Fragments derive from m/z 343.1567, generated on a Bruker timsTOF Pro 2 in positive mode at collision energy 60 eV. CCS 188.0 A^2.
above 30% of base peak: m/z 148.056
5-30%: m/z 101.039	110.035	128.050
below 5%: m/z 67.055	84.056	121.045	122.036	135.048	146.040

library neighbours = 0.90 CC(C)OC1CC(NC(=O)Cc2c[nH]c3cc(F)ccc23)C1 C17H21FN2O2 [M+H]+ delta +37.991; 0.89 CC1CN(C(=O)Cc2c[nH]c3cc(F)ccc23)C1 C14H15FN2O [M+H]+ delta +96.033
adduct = [M+H]+
candidate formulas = C18H19FN4O2 (+0.6 ppm), C14H24F2O7 (+1.2 ppm), C15H28F2O2S2 (-1.3 ppm), C12H25Cl2FN6 (-2.2 ppm); 53 CHNOPSFCl formulas within 10 ppm
formula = C18H19FN4O2
fragments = 148.056 C9H7FN+, 146.040 C9H5FN+, 135.048 C8H6FN+, 128.050 C9H6N+, 110.035 C4H4N3O+, 101.039 C8H5+
rdbe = 11
smiles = O=C(Cc1c[nH]c2cc(F)ccc12)Nc1cnn(CC2CCCO2)c1
